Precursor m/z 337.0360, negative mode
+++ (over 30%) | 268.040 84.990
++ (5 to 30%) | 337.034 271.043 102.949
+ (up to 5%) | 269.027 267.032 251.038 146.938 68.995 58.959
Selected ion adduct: [M-H]-. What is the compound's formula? C16H10ClF3N2O. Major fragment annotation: 271.043 C15H9ClFN2-, 84.990 CF3O-. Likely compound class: Aminoquinolines and derivatives. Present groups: aniline nitrogen; benzene ring; pyridine; trifluoromethyl; aryl chloride. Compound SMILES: FC(F)(F)Oc1ccc(Nc2ccc3cccc(Cl)c3n2)cc1. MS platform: Orbitrap ID-X. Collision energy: NCE 45%.
